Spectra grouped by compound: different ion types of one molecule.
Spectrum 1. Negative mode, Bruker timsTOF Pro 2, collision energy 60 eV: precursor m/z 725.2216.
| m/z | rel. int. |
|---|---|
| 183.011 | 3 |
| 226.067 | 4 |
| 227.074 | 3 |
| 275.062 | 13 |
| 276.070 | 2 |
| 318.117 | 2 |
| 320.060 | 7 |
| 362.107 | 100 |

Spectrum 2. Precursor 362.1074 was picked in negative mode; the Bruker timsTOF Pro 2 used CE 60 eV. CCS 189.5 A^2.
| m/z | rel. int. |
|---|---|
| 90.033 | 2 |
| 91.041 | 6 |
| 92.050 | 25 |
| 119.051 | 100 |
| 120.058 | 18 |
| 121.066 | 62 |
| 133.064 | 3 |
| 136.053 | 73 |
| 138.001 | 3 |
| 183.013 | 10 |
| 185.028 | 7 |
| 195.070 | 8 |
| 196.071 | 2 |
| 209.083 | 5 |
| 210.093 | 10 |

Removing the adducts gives 363.1144 from 725.2216 as [2M-H]-, 363.1147 from 362.1074 as [M-H]-.
formula: C18H21NO5S
fragments: from the [M-H]- precursor, 185.028 C8H9O3S-, 183.013 C8H7O3S-, 121.066 C8H9O-, 119.051 C8H7O-, 92.050 C6H6N-
smiles: CCCOc1cc(C)c(C)cc1S(=O)(=O)Nc1cccc(C(=O)O)c1
